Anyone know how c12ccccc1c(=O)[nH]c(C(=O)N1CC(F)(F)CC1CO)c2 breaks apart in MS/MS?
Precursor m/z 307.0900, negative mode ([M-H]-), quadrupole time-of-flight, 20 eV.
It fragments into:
strong (>30%): 188.0353 287.0843 [C15H12FN2O3-]
medium (5-30%): 144.0459 [C9H6NO-] 187.0512 [C10H7N2O2-] 198.0441 237.0672 [C14H9N2O2-] 257.0731 [C14H10FN2O2-] 267.0786 [C15H11N2O3-] 307.0905 [C15H13F2N2O3-]
CCS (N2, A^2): 164.9
